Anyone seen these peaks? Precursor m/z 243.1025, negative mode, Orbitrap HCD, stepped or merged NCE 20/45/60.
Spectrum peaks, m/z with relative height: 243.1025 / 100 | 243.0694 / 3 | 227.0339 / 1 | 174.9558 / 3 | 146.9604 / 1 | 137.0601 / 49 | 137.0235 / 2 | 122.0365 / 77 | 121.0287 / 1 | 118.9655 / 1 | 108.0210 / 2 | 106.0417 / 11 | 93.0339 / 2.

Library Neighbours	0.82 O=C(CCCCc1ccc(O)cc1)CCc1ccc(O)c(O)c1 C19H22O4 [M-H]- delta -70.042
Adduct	[M-H]-
Neutral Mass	244.1099
Candidate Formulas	C13H18F2S (+0.2 ppm), C15H16O3 (-0.7 ppm), C9H17N4O2P (+3.5 ppm); 9 CHNOPSFCl formulas within 5 ppm
Formula	C15H16O3
Class	Phenylpropanoids and polyketides / Stilbenes
Np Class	Shikimates and Phenylpropanoids / Stilbenoids / Monomeric stilbenes
Smiles	COc1cc(O)cc(CCc2ccccc2O)c1
Name	Batatasin IV
